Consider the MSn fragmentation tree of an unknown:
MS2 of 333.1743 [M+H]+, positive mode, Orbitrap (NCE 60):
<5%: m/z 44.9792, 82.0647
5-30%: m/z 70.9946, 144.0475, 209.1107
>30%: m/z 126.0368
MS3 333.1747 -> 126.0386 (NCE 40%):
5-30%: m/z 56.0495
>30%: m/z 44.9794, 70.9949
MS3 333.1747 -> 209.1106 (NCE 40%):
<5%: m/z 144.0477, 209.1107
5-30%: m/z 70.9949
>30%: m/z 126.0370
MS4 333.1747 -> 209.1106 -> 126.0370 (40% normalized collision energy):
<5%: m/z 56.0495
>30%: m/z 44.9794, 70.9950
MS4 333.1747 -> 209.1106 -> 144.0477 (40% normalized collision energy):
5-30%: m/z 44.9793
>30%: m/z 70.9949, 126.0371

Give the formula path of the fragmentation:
C17H25N4OS+ -(C6H8N2O)-> C11H17N2S+ -(C5H9N)-> C6H8NS+
Q: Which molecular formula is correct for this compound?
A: C17H24N4OS
Q: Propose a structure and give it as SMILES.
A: C(c1csc(CC)n1)N1CCCCC1c1nnc(C2CCC2)o1
